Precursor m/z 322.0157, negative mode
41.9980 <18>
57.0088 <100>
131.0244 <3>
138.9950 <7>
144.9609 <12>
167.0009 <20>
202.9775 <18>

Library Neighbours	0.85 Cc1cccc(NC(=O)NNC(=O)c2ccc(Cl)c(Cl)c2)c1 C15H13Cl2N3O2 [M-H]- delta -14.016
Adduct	[M-H]-
Neutral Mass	323.0228
Candidate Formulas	C14H11Cl2N3O2 (+0.4 ppm), C10H6FN7O3S (-2.2 ppm), C10H12ClFN3O4P (-2.5 ppm); 43 CHNOPSFCl formulas within 5 ppm
Formula	C14H11Cl2N3O2
Precursor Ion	C14H10Cl2N3O2-
Diagnostic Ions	41.9980 = cyanate
Rdbe	10
Smiles	O=C(NNC(=O)c1ccc(Cl)cc1Cl)Nc1ccccc1
Instrument	Orbitrap ID-X
Collision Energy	NCE 60%
